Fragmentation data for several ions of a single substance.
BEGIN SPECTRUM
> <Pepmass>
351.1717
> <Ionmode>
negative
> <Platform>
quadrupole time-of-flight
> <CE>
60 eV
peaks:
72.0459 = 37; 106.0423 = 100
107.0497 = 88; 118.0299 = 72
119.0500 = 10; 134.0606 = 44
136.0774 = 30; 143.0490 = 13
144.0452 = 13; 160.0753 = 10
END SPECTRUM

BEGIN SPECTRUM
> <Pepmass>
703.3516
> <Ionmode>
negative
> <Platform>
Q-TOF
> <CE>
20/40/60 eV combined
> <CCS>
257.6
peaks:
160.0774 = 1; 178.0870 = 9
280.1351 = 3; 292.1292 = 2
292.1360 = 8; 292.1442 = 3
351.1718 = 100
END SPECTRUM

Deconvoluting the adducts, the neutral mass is 352.1790 from 351.1717 as [M-H]-, 352.1794 from 703.3516 as [2M-H]-.
{"formula": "C21H24N2O3", "fragments": "from the [M-H]- precursor, 134.0606 C8H8NO-, 118.0299 C7H4NO-, 107.0497 C7H7O-, 106.0423 C7H6O-, 72.0459 C3H6NO-", "smiles": "CC(=O)N1CCc2ccccc2C1CC(=O)N(C)Cc1cccc(O)c1"}
